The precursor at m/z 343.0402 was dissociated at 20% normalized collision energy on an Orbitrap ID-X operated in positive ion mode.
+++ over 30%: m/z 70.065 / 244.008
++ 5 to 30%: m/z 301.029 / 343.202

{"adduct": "[M+H]+", "formula": "C12H15BrN4O3", "fragments": "301.029 C10H14BrN4O2+, 244.008 C8H11BrN3O+, 70.065 C4H8N+", "diagnostic_ions": "70.065 = pyrrolinium (proline/pyrrolidine immonium)", "smiles": "CC(=O)NCC(=O)N1CCC(Oc2ncc(Br)cn2)C1"}
